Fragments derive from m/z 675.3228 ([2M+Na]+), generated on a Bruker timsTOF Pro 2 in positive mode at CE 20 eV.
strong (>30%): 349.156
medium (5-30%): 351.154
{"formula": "C16H26N2O3S"}
